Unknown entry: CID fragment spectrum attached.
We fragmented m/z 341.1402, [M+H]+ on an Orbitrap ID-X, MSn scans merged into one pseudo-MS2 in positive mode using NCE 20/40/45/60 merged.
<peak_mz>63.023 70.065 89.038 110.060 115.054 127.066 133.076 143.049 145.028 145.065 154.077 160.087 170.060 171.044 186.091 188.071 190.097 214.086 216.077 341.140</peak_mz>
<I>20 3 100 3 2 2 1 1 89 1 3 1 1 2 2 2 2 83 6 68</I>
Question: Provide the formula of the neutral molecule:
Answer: C18H17FN4O2
Question: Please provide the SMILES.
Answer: Cc1ncnc(N2CCN(C(=O)c3cc4ccccc4o3)CC2)c1F
